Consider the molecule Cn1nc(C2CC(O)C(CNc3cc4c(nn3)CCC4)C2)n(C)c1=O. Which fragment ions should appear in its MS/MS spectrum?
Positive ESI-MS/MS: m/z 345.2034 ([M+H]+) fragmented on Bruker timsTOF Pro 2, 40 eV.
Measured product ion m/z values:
77.0392[0.03] (C6H5+)
79.0550[0.06] (C6H7+)
94.0660[0.05] (C6H8N+)
114.0669[0.10] (C4H8N3O+)
119.0611[0.02] (C7H7N2+)
120.0686[0.03] (C7H8N2+)
121.0763[0.03] (C7H9N2+)
126.0666[0.08] (C5H8N3O+)
135.0910[0.14]
136.0874[0.63] (C7H10N3+)
148.0873[0.82] (C8H10N3+)
164.0821[0.08] (C8H10N3O+)
174.1023[0.02] (C10H12N3+)
177.0906[0.03]
188.1189[0.03] (C11H14N3+)
192.1135[1.00] (C10H14N3O+)
327.1937[0.35] (C17H23N6O+)
345.2038[0.10] (C17H25N6O2+)
